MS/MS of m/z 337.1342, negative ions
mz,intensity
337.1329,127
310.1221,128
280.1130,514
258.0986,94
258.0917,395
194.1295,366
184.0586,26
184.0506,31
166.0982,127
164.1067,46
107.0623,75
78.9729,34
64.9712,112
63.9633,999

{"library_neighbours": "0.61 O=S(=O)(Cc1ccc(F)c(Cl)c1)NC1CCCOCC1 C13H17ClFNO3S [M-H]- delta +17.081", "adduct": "[M-H]-", "candidate_formulas": "C15H22N4O3S (+0.6 ppm), C15H20ClFN6 (-2.1 ppm), C14H25Cl2FN4 (-7.6 ppm); 52 CHNOPSFCl formulas within 10 ppm", "formula": "C15H22N4O3S", "neutral_losses": "CHN (hydrogen cyanide) to 310.1221", "groups": "nitrile, sulfonamide, pyrazole", "smiles": "C1COC(c2cnn(CC)c2)C(NS(=O)(=O)CC2(C#N)CC2)C1", "instrument": "Bruker timsTOF Pro 2", "collision_energy": "40 eV", "ccs": "179.6"}
